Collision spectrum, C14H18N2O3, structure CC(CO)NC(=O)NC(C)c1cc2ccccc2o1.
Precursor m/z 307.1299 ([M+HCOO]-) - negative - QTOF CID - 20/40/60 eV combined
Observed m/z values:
119.047: 9 | 119.051: 33 | 155.084: 27 | 160.077: 100 | 160.087: 31 | 261.124: 12
